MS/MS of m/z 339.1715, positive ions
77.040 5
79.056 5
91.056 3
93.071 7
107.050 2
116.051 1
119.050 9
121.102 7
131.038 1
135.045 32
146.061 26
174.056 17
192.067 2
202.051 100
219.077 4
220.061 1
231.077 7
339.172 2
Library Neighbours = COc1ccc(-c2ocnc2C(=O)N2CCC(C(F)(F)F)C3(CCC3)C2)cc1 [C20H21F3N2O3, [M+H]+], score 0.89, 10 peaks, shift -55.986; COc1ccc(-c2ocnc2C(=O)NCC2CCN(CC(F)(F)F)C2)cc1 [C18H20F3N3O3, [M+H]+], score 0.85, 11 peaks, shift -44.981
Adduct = [M+H]+
Formula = C20H22N2O3
Fragments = 202.051 C11H8NO3+; 174.056 C10H8NO2+; 146.061 C9H8NO+
Smiles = c1(C(=O)N2CC3(CCC3)C2C2CC2)ncoc1-c1ccc(OC)cc1
Instrument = Bruker timsTOF Pro 2
Collision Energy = 20/40/60 eV combined
Ccs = 260.3
